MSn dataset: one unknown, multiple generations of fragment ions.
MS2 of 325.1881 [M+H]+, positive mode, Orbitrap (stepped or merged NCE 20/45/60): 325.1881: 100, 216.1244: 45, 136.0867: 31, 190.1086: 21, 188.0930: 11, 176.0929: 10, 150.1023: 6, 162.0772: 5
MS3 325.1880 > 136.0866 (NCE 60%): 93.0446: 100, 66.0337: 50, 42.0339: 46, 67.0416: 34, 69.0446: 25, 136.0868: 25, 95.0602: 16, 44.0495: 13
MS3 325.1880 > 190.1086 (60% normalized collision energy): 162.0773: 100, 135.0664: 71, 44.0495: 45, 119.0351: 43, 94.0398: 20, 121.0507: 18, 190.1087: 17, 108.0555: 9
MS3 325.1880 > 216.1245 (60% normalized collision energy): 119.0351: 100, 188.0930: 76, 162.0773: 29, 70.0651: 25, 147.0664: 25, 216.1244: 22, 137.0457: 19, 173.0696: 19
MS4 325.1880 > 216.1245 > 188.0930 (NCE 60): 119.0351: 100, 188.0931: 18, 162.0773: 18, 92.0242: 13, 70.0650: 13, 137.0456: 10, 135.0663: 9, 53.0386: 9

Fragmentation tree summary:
C16H21N8+ -(C9H11N5)-> C7H10N3+
C16H21N8+ -(C7H9N3)-> C9H12N5+
C16H21N8+ -(C5H7N3)-> C11H14N5+ -(C2H4)-> C9H10N5+
1. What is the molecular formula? C16H20N8
2. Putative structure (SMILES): CCn1cnc2c(N3CCN(c4ccnc(C)n4)CC3)ncnc21
